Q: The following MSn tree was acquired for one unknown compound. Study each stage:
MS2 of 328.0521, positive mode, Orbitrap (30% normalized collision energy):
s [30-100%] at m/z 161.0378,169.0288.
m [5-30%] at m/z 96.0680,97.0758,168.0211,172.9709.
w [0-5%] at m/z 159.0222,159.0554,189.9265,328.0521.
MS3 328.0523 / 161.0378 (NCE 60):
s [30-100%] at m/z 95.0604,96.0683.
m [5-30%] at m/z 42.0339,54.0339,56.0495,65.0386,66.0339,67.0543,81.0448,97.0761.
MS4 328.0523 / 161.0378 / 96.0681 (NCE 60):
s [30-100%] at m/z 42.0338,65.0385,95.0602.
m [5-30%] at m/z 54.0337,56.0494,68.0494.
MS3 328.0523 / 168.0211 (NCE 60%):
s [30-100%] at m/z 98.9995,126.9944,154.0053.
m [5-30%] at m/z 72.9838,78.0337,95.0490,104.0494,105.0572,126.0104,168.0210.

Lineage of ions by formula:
C13H15ClN3O3S+, minus C8H6ClNO gives C5H9N2O2S+, minus HO2S gives C5H8N2+
C13H15ClN3O3S+, minus C5H8N2O2S gives C8H7ClNO+
Which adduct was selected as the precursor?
[M+H]+
Q: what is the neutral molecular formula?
C13H14ClN3O3S
Inferred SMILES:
C1COc2ccc(Cl)cc2N1S(=O)(=O)c1c(C)n[nH]c1C
What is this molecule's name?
6-chloro-4-[(3,5-dimethyl-1H-pyrazol-4-yl)sulfonyl]-3,4-dihydro-2H-1,4-benzoxazine
